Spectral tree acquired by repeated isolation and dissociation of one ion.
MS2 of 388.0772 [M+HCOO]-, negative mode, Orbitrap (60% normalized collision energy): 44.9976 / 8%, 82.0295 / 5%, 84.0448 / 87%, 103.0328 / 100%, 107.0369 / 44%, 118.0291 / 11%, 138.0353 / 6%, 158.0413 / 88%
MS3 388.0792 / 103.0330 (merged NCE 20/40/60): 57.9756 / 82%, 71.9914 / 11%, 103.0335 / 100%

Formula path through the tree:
C15H16F2N3O5S-, minus C12H9F2NO5 gives C3H7N2S-
Formula: C14H15F2N3O3S. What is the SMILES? CN=C1SC(CC(=O)Nc2ccc(OC(F)F)cc2)C(=O)N1C.
